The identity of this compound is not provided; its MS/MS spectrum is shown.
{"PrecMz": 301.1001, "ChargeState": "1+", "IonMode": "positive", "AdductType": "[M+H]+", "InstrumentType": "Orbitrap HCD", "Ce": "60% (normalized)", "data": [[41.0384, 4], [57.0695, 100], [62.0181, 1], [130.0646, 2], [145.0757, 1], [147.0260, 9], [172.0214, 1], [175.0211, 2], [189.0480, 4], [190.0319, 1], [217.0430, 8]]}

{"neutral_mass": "300.0932", "fragments": "217.0430 C11H9N2OS+; 189.0480 C10H9N2S+; 57.0695 C4H9+; 41.0384 C3H5+", "diagnostic_ions": "57.0695 = butyl cation", "formula": "C16H16N2O2S", "groups": "amide; benzene ring; furan; thiazole", "smiles": "CC(C)(C)C(=O)Nc1nc(-c2cc3ccccc3o2)cs1"}
